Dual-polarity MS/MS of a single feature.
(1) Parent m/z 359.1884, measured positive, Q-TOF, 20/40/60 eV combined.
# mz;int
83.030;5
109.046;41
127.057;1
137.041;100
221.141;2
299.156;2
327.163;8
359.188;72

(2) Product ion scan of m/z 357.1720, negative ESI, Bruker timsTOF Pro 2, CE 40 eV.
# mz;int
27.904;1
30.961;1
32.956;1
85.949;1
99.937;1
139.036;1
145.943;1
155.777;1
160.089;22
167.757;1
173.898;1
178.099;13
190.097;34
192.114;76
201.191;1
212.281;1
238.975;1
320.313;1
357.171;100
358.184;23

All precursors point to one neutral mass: 358.1811 from 359.1884 as [M+H]+, 358.1793 from 357.1720 as [M-H]-.
1. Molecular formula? C19H23FN4O2
2. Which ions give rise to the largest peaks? from the [M+H]+ precursor, 327.163 C18H20FN4O+; 137.041 C8H6FO+; 109.046 C7H6F+
3. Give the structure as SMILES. C1(C2CC2)CN(C(=O)c2ccc(F)c(C)c2)CC1c1nc(COC)n[nH]1
4. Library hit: 5-[(3R,4R)-4-cyclopropyl-1-(4-fluoro-3-methylbenzoyl)pyrrolidin-3-yl]-3-(methoxymethyl)-1H-1,2,4-triazole
